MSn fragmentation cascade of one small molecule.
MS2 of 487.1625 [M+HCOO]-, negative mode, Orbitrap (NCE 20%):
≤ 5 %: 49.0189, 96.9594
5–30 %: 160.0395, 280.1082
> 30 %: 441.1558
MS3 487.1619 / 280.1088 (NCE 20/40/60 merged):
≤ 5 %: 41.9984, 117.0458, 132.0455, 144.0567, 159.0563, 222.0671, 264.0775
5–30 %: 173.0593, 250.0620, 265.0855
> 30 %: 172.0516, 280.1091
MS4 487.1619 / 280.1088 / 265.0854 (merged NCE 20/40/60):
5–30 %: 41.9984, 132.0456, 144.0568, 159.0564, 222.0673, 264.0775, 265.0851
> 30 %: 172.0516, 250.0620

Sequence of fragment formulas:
C26H23N4O6-, minus C10H9NO4 gives C16H14N3O2-, minus CH3 gives C15H11N3O2-
- MolecularFormula: C25H22N4O4
- Propose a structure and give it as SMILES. COc1ccc(-n2c(C)nc3ccc(NC(=O)CNC(=O)c4ccccc4)cc3c2=O)cc1
